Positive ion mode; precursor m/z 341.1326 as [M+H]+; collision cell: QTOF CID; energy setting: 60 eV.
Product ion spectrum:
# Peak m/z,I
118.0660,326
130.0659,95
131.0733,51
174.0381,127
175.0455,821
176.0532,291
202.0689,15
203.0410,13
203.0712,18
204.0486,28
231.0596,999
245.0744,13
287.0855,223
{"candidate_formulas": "C19H20N2O2S (+2.3 ppm), C8H20ClF3N6O3 (+4.6 ppm), C16H24N2O2S2 (-7.6 ppm), C16H22Cl2N4 (+9.3 ppm), C13H25O8P (-9.9 ppm); 70 CHNOPSFCl formulas within 10 ppm", "formula": "C19H20N2O2S", "fragments": "287.0855 C15H15N2O2S+, 231.0596 C12H11N2OS+, 176.0532 C10H10NS+, 175.0455 C10H9NS+, 174.0381 C10H8NS+, 131.0733 C9H9N+, 130.0659 C9H8N+, 118.0660 C8H8N+", "groups": "amide, pyridine, pyrrolidine, thiophene", "smiles": "Cc1cnccc1-c1ccc(C(=O)N2CCC3(CC=CCO3)C2)s1"}
